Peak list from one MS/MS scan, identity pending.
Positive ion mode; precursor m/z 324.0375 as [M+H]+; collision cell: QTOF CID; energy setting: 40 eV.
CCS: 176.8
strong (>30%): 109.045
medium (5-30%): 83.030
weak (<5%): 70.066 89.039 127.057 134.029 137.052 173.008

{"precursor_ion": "C11H15FNO5S2+", "formula": "C11H14FNO5S2", "smiles": "Cc1cc(F)cc(S(=O)(=O)NC2CS(=O)(=O)CC2O)c1", "name": "rac-3-fluoro-N-[(3R,4R)-4-hydroxy-1,1-dioxo-1lambda6-thiolan-3-yl]-5-methylbenzene-1-sulfonamide"}
